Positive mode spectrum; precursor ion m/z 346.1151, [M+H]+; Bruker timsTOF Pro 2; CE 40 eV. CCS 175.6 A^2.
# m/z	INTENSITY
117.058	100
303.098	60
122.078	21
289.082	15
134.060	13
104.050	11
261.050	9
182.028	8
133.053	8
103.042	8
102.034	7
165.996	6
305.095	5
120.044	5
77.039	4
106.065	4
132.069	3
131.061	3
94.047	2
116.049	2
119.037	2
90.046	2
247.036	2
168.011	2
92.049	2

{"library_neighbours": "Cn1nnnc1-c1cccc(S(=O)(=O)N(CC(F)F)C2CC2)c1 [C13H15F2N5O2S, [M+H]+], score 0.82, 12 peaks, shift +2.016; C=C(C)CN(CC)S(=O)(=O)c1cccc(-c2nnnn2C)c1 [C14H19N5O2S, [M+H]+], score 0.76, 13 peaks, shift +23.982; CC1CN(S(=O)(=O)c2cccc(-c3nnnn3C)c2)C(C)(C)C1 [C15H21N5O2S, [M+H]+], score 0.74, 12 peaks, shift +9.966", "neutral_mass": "345.1071", "formula": "C13H17F2N5O2S", "precursor_ion": "C13H18F2N5O2S+", "diagnostic_ions": "77.039 = phenyl", "smiles": "CCCN(CC(F)F)S(=O)(=O)c1cccc(-c2nnnn2C)c1", "name": "N-(2,2-difluoroethyl)-3-(1-methyl-1H-1,2,3,4-tetrazol-5-yl)-N-propylbenzene-1-sulfonamide"}
